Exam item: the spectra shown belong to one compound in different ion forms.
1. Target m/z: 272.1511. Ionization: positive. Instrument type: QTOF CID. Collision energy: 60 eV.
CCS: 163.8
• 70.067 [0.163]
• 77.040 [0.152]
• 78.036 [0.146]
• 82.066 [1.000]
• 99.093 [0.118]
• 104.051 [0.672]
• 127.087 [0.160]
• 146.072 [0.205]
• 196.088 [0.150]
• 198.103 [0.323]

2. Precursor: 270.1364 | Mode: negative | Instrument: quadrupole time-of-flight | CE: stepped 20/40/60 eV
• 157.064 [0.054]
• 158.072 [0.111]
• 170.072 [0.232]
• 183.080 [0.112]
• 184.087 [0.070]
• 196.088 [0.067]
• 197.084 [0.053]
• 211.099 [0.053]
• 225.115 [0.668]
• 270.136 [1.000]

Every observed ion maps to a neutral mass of 271.1438 from 272.1511 as [M+H]+, 271.1437 from 270.1364 as [M-H]-.
formula: C14H17N5O
fragments: from the [M+H]+ precursor, 198.103 C12H12N3+; 146.072 C8H8N3+; 127.087 C6H11N2O+; 82.066 C5H8N+; 70.067 C4H8N+
smiles: NC(=O)CN1CCCC1c1nc(-c2ccccc2)n[nH]1
